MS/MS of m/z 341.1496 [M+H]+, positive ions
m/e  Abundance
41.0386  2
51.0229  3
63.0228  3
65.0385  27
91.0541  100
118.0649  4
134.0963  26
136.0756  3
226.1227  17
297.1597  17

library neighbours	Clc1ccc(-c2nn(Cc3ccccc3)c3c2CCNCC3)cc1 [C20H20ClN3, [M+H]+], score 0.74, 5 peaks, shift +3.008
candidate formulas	C19H20N2O4 (0.0 ppm), C9H18F2N8O4 (+1.2 ppm), C15H27F2O2PS (-4.2 ppm); 30 CHNOPSFCl formulas within 5 ppm
formula	C19H20N2O4
precursor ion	C19H21N2O4+
fragments	297.1597 C18H21N2O2+, 134.0963 C9H12N+, 118.0649 C8H8N+, 91.0541 C7H7+
neutral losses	CO2 (carbon dioxide) to 297.1597
diagnostic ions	91.0541 = benzyl/tropylium
smiles	CC(NC(=O)OCc1ccccc1)C(=O)NCC(=O)c1ccccc1
name	[1-(2-oxo-2-phenyl-ethylcarbamoyl)-ethyl]-carbamic acid benzyl ester
instrument	Orbitrap ID-X, MSn scans merged into one pseudo-MS2
collision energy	merged NCE 15/20/40/60
